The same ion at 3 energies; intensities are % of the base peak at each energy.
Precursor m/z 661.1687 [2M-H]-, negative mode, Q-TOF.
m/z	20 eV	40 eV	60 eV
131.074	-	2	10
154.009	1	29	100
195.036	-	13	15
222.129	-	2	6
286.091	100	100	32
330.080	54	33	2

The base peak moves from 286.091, C16H16NO2S-, at the lowest energy to 154.009, C7H6O2S-, at the highest.
MS2 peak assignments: 330.080 C17H16NO4S-; 286.091 C16H16NO2S-; 154.009 C7H6O2S-; 131.074 C9H9N-. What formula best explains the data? C17H17NO4S. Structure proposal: O=C(O)Cc1ccc(S(=O)(=O)Nc2ccc3c(c2)CCC3)cc1. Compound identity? 2-{4-[(2,3-dihydro-1H-inden-5-yl)sulfamoyl]phenyl}acetic acid.
